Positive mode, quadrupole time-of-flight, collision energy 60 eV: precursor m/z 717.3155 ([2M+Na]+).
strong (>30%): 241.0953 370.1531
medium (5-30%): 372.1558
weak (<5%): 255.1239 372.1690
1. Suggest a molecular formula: C21H21N3O2
2. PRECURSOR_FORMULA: C42H42N6NaO4+
3. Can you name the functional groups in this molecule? amide, lactam, benzene ring, indole
4. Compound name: N-ethyl-N-[(1H-indol-3-yl)methyl]-2-(2-oxo-2,3-dihydro-1H-indol-3-yl)acetamide
5. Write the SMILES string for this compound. CCN(Cc1c[nH]c2ccccc12)C(=O)CC1C(=O)Nc2ccccc21
